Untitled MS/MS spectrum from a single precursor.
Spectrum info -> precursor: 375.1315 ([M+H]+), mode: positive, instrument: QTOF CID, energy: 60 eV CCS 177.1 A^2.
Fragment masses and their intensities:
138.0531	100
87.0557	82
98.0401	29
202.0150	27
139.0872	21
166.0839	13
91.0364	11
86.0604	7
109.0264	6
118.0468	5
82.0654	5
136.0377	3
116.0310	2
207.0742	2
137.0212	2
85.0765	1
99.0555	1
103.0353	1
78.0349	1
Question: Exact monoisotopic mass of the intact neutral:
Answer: 374.1236
Question: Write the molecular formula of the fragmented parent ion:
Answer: C12H22F3N4O4S+
Question: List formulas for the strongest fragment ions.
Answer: 202.0150 C5H7F3NO2S+; 138.0531 C5H7F3N+; 91.0364 C4H5F2+; 87.0557 C3H7N2O+; 86.0604 C4H8NO+
Question: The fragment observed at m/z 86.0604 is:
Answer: C4H8NO+
Question: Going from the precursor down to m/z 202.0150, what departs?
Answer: C7H15N3O2
Question: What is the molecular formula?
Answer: C12H21F3N4O4S
Question: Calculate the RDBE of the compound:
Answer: 3
Question: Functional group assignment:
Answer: amide, sulfonamide, urea, pyrrolidine, trifluoromethyl
Question: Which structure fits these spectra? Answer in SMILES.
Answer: CC(=O)NCCNC(=O)N1CC(C(F)(F)F)C(S(=O)(=O)N(C)C)C1
